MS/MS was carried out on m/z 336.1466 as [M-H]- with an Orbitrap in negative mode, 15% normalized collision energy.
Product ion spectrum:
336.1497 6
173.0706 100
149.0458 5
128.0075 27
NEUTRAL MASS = 337.1539
CANDIDATE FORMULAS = C18H19N5O2 (0.0 ppm), C11H24F4N3O2P (-1.0 ppm), C18H27NOS2 (+1.4 ppm), C12H25Cl2N7 (-2.9 ppm), C15H25F2NO3S (+4.6 ppm); 19 CHNOPSFCl formulas within 5 ppm
FORMULA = C18H19N5O2
PRECURSOR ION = C18H18N5O2-
FRAGMENTS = 173.0706 C8H7N5-
SMILES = Cc1ccc(C(=O)N2CC(Oc3cc(C)nc4ncnn34)C2)c(C)c1
